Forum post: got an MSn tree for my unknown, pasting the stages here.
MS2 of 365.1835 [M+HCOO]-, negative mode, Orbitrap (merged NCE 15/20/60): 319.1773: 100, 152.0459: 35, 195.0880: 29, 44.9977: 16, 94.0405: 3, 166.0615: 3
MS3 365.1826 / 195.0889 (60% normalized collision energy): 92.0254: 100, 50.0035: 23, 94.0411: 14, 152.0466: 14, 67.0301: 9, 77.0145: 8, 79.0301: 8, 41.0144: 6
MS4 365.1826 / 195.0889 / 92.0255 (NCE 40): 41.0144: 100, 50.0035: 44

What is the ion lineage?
C17H25N4O5-, minus C9H14O3 gives C8H11N4O2-, minus C4H9NO2 gives C4H2N3-
{"formula": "C16H24N4O3", "smiles": "n1ccc(NCCNC(=O)CC2CCCCC2)nc1C(=O)OC"}
